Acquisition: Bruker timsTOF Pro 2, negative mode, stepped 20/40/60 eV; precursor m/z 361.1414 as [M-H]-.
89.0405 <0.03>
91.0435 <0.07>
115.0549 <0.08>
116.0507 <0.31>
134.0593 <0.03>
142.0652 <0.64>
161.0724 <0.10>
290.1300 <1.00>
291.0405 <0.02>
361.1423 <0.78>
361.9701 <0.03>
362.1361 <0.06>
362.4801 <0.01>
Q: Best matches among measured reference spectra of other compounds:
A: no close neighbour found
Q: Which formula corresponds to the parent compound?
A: C19H18N6O2
Q: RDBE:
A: 14
Q: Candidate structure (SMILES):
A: NC(=O)Nc1cccc(C(=O)N2CC(n3cc(-c4ccccc4)nn3)C2)c1
